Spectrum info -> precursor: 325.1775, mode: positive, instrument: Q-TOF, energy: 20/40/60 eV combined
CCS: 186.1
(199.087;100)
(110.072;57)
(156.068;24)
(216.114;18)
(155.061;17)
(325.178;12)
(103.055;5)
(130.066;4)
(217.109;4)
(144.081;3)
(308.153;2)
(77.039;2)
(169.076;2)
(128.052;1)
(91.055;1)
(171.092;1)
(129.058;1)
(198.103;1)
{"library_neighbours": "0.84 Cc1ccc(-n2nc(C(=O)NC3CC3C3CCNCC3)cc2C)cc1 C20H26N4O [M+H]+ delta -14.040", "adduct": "[M+H]+", "formula": "C17H20N6O", "fragments": "199.087 C12H11N2O+; 156.068 C10H8N2+; 110.072 C5H8N3+", "rdbe": "11", "smiles": "Cc1ccc(-n2nc(C(=O)NC(C)c3ncn(C)n3)cc2C)cc1", "name": "5-methyl-N-[1-(1-methyl-1H-1,2,4-triazol-3-yl)ethyl]-1-(4-methylphenyl)-1H-pyrazole-3-carboxamide"}
